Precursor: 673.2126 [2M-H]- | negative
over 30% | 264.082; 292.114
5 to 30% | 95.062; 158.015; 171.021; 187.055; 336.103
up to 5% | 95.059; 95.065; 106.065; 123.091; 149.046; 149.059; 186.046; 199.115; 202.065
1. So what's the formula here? C15H19N3O4S
2. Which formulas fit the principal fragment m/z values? 123.091 C7H11N2-; 95.062 C5H7N2-
3. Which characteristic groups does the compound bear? carboxylic acid; aniline nitrogen; sulfonamide; benzene ring; pyrazole
4. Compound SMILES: CCn1nc(C)c(S(=O)(=O)Nc2ccc(C)c(C(=O)O)c2)c1C
5. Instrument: Bruker timsTOF Pro 2
6. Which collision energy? 60 eV
7. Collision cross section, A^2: 242.7
